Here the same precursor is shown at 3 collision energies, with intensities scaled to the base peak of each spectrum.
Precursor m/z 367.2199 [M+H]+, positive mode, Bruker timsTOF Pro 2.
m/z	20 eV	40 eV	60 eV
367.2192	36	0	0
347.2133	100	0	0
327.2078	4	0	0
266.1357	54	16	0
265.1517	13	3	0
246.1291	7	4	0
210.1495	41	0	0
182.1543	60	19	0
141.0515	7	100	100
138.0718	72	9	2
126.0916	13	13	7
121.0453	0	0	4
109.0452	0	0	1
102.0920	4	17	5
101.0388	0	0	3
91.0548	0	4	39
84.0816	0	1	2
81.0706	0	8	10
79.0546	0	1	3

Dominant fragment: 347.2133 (C20H28FN2O2+) at low energy, 141.0515 (C8H7F2+) at high energy.
- Determine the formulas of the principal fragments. 347.2133 C20H28FN2O2+; 266.1357 C15H18F2NO+; 265.1517 C15H19F2N2+; 210.1495 C12H20NO2+; 182.1543 C11H20NO+; 141.0515 C8H7F2+; 138.0718 C8H9FN+; 126.0916 C7H12NO+
- State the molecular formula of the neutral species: C20H28F2N2O2
- Output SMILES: c1cc(C(F)F)ccc1CNC(=O)C1CCC(NC(=O)C(C)(C)C)CC1
